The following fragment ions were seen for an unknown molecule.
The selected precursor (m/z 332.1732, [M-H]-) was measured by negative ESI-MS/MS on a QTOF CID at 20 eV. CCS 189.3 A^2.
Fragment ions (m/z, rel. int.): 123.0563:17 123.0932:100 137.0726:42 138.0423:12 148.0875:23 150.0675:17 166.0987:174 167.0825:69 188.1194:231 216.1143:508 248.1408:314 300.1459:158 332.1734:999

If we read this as [M-H]-, the neutral should be 332.1732 + 1.0073 = 333.1805 Da.
The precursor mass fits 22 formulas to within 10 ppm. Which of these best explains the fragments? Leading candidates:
C16H23N5O3 +1.2 ppm, 100%
C10H24N9O2P +4.3 ppm, 100%
C11H21F2N9O -9.7 ppm, 91%
Parsimony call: C16H23N5O3 (+1.2 ppm, RDBE 8) beats C10H24N9O2P, which covers the fragments equally but needs more heteroatom kinds.
Explained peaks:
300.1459 C15H18N5O2-, loss of methanol (CH4O)
248.1408 C13H18N3O2-, loss of C3H4N2O
216.1143 C12H14N3O-, loss of C4H8N2O2
188.1194 C11H14N3-, loss of C5H8N2O3
166.0987 C8H12N3O-, loss of C8H10N2O2
Proposed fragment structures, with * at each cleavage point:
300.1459 *C1CC(c2nc(C)no2)N(C(=O)c2cc(CC(C)C)n[nH]2)C1
248.1408 *C1CC(OC)CN1C(=O)c1cc(CC(C)C)n[nH]1
216.1143 *C1CC(*)N(C(=O)c2cc(CC(C)C)n[nH]2)C1
166.0987 *N(*)C(=O)c1cc(CC(C)C)n[nH]1
Taken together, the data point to COC1CC(c2nc(C)no2)N(C(=O)c2cc(CC(C)C)n[nH]2)C1 (C16H23N5O3).
